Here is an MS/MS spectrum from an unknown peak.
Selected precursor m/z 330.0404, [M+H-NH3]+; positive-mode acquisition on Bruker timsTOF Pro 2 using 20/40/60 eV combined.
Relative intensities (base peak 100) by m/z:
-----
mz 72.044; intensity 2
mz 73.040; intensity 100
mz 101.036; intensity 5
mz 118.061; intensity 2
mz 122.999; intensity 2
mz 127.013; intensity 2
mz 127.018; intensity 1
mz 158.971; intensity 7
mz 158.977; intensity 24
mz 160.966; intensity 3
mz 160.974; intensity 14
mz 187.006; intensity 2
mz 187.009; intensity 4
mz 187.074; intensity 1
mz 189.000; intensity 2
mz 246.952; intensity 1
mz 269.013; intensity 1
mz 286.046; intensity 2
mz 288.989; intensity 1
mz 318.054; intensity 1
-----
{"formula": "C13H16Cl2N4O3", "smiles": "CC(Cc1ccc(Cl)cc1Cl)NC(=O)NC(C(N)=O)C(N)=O"}
